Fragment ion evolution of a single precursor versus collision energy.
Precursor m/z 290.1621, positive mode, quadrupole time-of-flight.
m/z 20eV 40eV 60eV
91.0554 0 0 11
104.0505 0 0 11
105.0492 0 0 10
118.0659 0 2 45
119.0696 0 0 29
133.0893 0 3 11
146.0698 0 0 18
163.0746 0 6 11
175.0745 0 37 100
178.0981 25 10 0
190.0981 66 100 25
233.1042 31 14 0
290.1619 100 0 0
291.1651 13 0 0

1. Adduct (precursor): [M+H]+
2. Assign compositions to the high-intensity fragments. 233.1042 C11H13N4O2+, 190.0981 C10H12N3O+, 178.0981 C9H12N3O+
3. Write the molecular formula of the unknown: C14H19N5O2
4. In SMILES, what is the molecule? Cc1nc2c(c(C)c1CNC(=O)NC1CC1)c(=O)[nH]n2C
